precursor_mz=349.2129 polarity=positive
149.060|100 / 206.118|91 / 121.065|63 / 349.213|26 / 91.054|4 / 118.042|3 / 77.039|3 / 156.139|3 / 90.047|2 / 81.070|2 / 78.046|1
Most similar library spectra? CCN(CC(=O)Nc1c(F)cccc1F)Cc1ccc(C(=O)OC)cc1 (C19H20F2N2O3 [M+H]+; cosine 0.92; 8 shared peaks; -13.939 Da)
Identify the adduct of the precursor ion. [M+H]+
Which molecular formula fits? C19H28N2O4
Annotated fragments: 206.118 C12H16NO2+, 149.060 C9H9O2+, 121.065 C8H9O+, 118.042 C8H6O+, 91.054 C7H7+
Deduced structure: COC(=O)c1ccc(CNC(C)(C)C(=O)NC2CCC(O)CC2)cc1
Which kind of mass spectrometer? Bruker timsTOF Pro 2
Collision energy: 20/40/60 eV combined
Collision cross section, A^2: 199.6
